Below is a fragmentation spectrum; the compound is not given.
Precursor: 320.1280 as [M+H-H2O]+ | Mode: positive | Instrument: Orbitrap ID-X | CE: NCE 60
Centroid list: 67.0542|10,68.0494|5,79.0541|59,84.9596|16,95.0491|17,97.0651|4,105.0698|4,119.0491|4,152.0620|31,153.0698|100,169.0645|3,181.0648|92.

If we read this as [M+H-H2O]+, the neutral should be 320.1280 + 17.0033 = 337.1313 Da.
We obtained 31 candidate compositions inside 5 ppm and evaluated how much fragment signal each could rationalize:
C20H19NO4 -0.4 ppm, 95%
C10H17F2N7O4 +0.8 ppm, 95%
C15H20ClN5O2 +2.2 ppm, 95%
C13H19N7O2S -2.4 ppm, 95%
Result: C20H19NO4 (-0.4 ppm, RDBE 12). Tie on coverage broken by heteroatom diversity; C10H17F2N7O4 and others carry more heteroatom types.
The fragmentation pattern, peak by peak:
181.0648 C13H9O+, loss of C7H9NO2
153.0698 C12H9+, loss of C8H9NO3
152.0620 C12H8+, loss of C8H10NO3
95.0491 C6H7O+, loss of C14H11NO2
79.0541 C6H7+, loss of C14H11NO3
Fragment-to-structure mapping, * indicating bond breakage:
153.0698 *c1ccccc1-c1ccccc1*
152.0620 *c1ccccc1-c1ccccc1*
95.0491 *C1CC2CCC1O2
ID: O=C(O)c1ccccc1-c1ccccc1C(=O)NC1CC2CCC1O2  FORMULA: C20H19NO4
